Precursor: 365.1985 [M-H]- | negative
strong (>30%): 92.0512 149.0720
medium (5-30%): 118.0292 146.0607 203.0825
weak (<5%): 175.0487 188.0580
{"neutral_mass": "366.2056", "formula": "C21H26N4O2", "rdbe": "11", "smiles": "CNC(=O)c1cccc(NC(=O)C(C)N2CCN(C)c3ccccc3C2)c1", "instrument": "Bruker timsTOF Pro 2", "collision_energy": "60 eV", "ccs": "198.5"}
